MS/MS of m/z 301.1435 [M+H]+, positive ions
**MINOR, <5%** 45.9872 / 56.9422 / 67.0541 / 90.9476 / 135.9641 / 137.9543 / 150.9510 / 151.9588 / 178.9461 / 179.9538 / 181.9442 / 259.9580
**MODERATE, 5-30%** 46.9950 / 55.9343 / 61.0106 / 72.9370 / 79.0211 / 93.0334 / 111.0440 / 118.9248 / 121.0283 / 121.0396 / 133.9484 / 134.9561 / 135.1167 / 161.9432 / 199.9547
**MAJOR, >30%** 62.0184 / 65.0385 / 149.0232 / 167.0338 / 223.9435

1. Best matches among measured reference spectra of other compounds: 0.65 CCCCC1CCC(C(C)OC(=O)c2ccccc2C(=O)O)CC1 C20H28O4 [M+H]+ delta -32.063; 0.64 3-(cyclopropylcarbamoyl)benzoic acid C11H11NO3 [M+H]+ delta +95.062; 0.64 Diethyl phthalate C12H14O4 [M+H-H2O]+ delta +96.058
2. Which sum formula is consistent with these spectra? C18H20O4
3. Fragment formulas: 167.0338 C8H7O4+; 149.0232 C8H5O3+; 65.0385 C5H5+
4. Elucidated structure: O=C(OC1CC2CC1C1CCCC21)c1ccccc1C(=O)O
5. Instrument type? Orbitrap ID-X, MSn scans merged into one pseudo-MS2
6. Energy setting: merged NCE 15/20/40/60
